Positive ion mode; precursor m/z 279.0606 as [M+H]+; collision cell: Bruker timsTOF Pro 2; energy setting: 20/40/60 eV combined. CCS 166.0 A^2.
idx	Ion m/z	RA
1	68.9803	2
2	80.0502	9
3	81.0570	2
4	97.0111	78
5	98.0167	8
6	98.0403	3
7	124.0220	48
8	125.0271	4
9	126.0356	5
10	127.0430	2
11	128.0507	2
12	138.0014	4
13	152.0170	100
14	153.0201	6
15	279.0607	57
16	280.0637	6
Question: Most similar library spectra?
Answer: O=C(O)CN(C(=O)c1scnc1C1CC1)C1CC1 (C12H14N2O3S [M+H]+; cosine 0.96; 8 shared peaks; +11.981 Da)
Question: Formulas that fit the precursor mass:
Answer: C13H11FN2O2S (+2.9 ppm), C12H16ClFO2S (-3.7 ppm), C13H14N2OS2 (-5.1 ppm); 48 CHNOPSFCl formulas within 10 ppm
Question: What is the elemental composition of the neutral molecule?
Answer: C13H11FN2O2S
Question: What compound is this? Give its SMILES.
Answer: O=C(Nc1ccc(O)cc1F)c1scnc1C1CC1
